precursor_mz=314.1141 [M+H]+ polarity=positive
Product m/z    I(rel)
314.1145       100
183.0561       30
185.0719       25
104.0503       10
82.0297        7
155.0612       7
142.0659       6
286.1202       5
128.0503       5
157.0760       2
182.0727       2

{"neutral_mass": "313.1063", "candidate_formulas": "C8H17ClFN7O3 (+0.9 ppm), C10H21Cl2N5O2 (-1.3 ppm), C16H15N3O4 (+1.8 ppm), C12H19F3NO3P (+4.3 ppm); 45 CHNOPSFCl formulas within 10 ppm", "formula": "C16H15N3O4", "smiles": "O=C(O)C1CN(C(=O)c2cnc(-c3ccccc3)nc2)CCO1", "instrument": "Bruker timsTOF Pro 2", "collision_energy": "stepped 20/40/60 eV", "ccs": "173.5"}
